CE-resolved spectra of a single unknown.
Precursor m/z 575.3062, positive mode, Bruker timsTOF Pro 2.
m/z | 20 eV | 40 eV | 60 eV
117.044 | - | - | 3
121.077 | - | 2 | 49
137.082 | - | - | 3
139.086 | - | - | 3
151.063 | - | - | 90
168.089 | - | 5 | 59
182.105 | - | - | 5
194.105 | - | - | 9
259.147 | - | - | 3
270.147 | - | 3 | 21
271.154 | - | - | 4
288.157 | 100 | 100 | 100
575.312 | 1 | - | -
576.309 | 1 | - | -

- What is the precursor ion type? [2M+H]+
- Which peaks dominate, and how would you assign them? 288.157 C13H18N7O+; 270.147 C13H16N7+; 168.089 C6H10N5O+; 151.063 C6H7N4O+; 121.077 C7H9N2+
- Which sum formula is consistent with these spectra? C13H17N7O
- Structure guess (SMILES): C1CCN(C(=O)c2nc3n(n2)CCCN3)Cc2c[nH]nc21
